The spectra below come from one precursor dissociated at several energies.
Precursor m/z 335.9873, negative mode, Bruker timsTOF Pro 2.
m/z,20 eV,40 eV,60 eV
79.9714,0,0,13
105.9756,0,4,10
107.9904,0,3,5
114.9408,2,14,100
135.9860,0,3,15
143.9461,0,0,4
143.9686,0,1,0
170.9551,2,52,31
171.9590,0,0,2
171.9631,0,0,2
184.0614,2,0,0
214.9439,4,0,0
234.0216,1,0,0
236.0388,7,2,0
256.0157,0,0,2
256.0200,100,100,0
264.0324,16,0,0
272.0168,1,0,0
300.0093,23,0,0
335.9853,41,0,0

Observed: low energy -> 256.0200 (C11H11ClNO2S-) base peak; high energy -> 114.9408 (C4ClS-) base peak.
{"adduct": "[M-H]-", "fragments": "300.0093 C12H11ClNO4S-, 264.0324 C12H10NO4S-, 256.0200 C11H11ClNO2S-, 170.9551 C6H2ClNOS-, 114.9408 C4ClS-, 79.9714 C4S-", "formula": "C12H13Cl2NO4S", "smiles": "O=C(O)CN(C(=O)c1cc(Cl)sc1Cl)C1CCOCC1", "name": "2-[1-(2,5-dichlorothiophen-3-yl)-N-(oxan-4-yl)formamido]acetic acid"}
